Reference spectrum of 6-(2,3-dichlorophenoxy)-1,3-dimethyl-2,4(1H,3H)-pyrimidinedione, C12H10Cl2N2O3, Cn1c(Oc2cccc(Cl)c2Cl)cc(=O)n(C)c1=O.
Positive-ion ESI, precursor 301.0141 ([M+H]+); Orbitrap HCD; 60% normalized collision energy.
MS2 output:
above 30% of base peak	82.028 172.967
5-30%	201.982 72.044 301.015 [C12H11Cl2N2O3+] 173.987 188.950 243.993 157.061 [C6H9N2O3+] 84.080 112.063 [C5H8N2O+] 158.976 58.028 55.054 108.984 [C6H2Cl+] 107.024 [C5H3N2O+]
